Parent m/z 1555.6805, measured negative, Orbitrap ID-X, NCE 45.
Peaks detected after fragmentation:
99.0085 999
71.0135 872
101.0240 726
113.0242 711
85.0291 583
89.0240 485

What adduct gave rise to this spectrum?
[M-H]-
MolecularFormula:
C71H112O37
Output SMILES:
CC1OC(OC2C(C)OC(OC(=O)C34CCC(C)(C)CC3C3=CCC5C6(C)CCC(OC7OC(C(=O)O)C(O)C(O)C7OC7OC(CO)C(O)C(O)C7O)C(C)(C=O)C6CCC5(C)C3(C)CC4O)C(OC3OC(C)C(OC4OCC(O)C(OC5OC(CO)C(O)C(O)C5O)C4O)C(O)C3O)C2O)C(O)C(O)C1O
What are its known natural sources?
Gypsophila vaccaria
